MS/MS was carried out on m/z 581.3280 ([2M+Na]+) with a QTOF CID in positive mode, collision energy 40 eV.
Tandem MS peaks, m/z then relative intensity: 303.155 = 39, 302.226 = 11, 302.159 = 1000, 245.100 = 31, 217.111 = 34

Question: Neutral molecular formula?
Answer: C13H21N5O2
Question: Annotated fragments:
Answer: 302.159 C13H21N5NaO2+
